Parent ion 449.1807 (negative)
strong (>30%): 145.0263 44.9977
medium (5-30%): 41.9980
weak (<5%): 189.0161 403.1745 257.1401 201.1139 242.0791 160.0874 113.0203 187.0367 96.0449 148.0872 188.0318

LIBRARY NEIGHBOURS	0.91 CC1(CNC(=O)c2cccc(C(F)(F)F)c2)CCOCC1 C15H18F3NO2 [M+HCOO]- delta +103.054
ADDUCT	[M+HCOO]-
CANDIDATE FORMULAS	C21H23F3N4O (+0.3 ppm), C21H31F3S2 (+1.4 ppm), C16H33ClO9 (+2.9 ppm); 62 CHNOPSFCl formulas within 5 ppm
FORMULA	C21H23F3N4O
PRECURSOR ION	C22H24F3N4O3-
NEUTRAL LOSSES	CH2O2 (formic acid from the adduct) to 403.1745
DIAGNOSTIC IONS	41.9980 = cyanate
RDBE	11
SMILES	O=C(NC1CCN(c2cc3c(nn2)CCCC3)CC1)c1cccc(C(F)(F)F)c1
INSTRUMENT	Orbitrap ID-X
COLLISION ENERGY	60% (normalized)
